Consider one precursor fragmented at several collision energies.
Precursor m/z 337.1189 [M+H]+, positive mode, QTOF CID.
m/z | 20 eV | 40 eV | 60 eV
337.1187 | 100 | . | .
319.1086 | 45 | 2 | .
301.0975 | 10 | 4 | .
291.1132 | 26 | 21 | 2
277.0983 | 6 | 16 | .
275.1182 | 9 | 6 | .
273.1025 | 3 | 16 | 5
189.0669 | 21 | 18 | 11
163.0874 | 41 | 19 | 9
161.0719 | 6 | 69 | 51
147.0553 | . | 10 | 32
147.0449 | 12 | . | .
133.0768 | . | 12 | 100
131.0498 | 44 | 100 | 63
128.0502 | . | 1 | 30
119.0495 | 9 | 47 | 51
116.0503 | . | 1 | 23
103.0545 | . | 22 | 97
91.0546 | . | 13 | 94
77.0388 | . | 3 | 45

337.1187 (C19H17N2O4+) is most intense at low collision energy but is overtaken by 133.0768 (C8H9N2+) at high collision energy.
Fragments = 319.1086 C19H15N2O3+, 291.1132 C18H15N2O2+, 277.0983 C17H13N2O2+, 273.1025 C18H13N2O+, 189.0669 C10H9N2O2+, 163.0874 C9H11N2O+, 161.0719 C9H9N2O+, 147.0553 C8H7N2O+
Formula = C19H16N2O4
Smiles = O=C1CCc2cc(NC(=O)C3Cc4ccccc4C(=O)O3)ccc2N1
